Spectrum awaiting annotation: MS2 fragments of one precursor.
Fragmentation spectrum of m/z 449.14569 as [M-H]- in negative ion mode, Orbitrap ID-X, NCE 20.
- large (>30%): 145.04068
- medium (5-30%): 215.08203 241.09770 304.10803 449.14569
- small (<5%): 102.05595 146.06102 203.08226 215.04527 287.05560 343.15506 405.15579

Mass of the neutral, [M-H]- basis: 449.14569 + 1.0073 = 450.1530 Da
Tolerance 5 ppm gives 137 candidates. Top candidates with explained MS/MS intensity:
C17H23N8O5P +0.1 ppm, 100%
C18H23ClN8O4 -0.2 ppm, 100%
C16H19FN10O5 +1.3 ppm, 100%
C23H22N4O6 -2.2 ppm, 100%
Fragment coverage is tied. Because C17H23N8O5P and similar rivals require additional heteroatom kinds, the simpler C23H22N4O6 is chosen (-2.2 ppm; RDBE 15).
Taking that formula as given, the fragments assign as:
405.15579 C22H21N4O4-, loss of carbon dioxide (CO2)
304.10803 C18H14N3O2-, loss of C5H7NO4
241.09770 C14H13N2O2-, loss of C9H8N2O4
215.08203 C12H11N2O2-, loss of C11H10N2O4
145.04068 C8H5N2O-, loss of C15H16N2O5
Substructure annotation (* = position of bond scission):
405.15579 *C(CC1(O)c2ccccc2N2C(=O)C(C)(C)N(O)C21)n1cnc2ccccc2c1=O
145.04068 *n1cnc2ccccc2c1=O
Taken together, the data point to CC1(C)C(=O)N2c3ccccc3C(O)(CC(C(=O)O)n3cnc4ccccc4c3=O)C2N1O (C23H22N4O6).
